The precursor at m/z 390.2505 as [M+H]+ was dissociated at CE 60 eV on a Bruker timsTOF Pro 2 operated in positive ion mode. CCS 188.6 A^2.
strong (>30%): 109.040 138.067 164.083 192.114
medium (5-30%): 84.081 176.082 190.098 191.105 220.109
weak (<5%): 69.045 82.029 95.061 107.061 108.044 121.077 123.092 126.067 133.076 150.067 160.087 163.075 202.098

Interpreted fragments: 192.114 C10H14N3O+, 164.083 C8H10N3O+, 138.067 C6H8N3O+
Annotate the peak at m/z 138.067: C6H8N3O+
The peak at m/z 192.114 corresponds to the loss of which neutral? C10H18N2O2
State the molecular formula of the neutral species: C20H31N5O3
Substructures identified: amide, methoxy, piperidine, pyrimidine
Top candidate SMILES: CCNC(=O)CC1CCCCN1C(=O)C1CCN(c2nccc(OC)n2)CC1
